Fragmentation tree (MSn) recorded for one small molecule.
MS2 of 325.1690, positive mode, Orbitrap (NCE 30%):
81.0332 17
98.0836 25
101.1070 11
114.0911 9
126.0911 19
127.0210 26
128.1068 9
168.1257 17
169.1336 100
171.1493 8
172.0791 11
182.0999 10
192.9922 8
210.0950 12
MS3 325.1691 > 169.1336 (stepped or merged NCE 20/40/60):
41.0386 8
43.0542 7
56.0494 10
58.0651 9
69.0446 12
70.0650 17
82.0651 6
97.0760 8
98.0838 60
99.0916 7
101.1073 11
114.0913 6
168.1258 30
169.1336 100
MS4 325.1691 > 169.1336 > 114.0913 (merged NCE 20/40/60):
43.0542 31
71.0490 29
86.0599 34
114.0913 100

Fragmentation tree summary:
C15H25N4O2S+ -(C6H8N2OS)-> C9H17N2O+ -(C3H5N)-> C6H12NO+
Ionization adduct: [M+H]+
Formula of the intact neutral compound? C15H24N4O2S
Structure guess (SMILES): CCCc1nnsc1C(=O)N1CCCN(C2CCOC2)CC1
